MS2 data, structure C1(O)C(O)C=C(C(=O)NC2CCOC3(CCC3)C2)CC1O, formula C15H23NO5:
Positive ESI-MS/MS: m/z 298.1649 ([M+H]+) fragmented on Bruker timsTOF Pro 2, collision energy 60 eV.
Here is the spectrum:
79.055	100 (C6H7+)
77.039	66 (C6H5+)
91.055	46 (C7H7+)
81.070	46 (C6H9+)
83.050	45 (C5H7O+)
111.044	9 (C6H7O2+)
95.086	9 (C7H11+)
105.070	9 (C8H9+)
95.050	7 (C6H7O+)
93.034	6 (C6H5O+)
93.070	4 (C7H9+)
110.060	4 (C6H8NO+)
67.055	3 (C5H7+)
82.065	3 (C5H8N+)
121.029	3 (C7H5O2+)
103.054	2
97.066	2 (C6H9O+)
